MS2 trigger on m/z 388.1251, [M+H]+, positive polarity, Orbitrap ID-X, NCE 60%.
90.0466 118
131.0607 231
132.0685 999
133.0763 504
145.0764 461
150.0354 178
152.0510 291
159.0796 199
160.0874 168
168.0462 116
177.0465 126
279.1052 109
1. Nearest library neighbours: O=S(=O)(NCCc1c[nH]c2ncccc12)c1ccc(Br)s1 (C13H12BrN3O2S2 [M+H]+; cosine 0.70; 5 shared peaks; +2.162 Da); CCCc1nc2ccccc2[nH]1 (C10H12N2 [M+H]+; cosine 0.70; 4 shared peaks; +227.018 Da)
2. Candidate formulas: C12H20F3N5O4S (-2.5 ppm), C18H18FN5O2S (+3.4 ppm), C13H24F2N3O4PS (-3.9 ppm); 63 CHNOPSFCl formulas within 5 ppm
3. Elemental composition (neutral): C18H18FN5O2S
4. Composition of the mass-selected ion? C18H19FN5O2S+
5. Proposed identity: Atuveciclib
6. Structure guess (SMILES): COc1cc(F)ccc1-c1ncnc(Nc2cccc(CS(C)(=N)=O)c2)n1
